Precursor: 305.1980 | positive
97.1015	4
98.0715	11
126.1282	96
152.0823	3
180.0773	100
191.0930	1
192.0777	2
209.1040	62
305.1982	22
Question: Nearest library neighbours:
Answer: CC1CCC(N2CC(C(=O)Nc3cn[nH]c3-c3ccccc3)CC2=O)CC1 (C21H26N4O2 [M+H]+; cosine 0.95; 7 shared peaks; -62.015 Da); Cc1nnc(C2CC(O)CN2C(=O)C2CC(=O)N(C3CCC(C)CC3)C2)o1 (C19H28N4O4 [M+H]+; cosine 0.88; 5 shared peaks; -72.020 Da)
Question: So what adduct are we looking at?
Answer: [M+H]+
Question: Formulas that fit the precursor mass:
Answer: C13H25FN4O3 (-1.1 ppm), C16H24N4O2 (+2.6 ppm), C15H29ClN2O2 (-3.4 ppm); 12 CHNOPSFCl formulas within 10 ppm
Question: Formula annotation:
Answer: C16H24N4O2
Question: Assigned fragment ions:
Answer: 209.1040 C9H13N4O2+; 180.0773 C8H10N3O2+; 126.1282 C8H16N+
Question: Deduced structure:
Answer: Cc1cc(NC(=O)C2CC(=O)N(C3CCCCCC3)C2)[nH]n1
Question: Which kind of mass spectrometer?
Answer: Bruker timsTOF Pro 2
Question: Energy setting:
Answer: 20 eV
Question: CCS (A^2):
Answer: 180.0
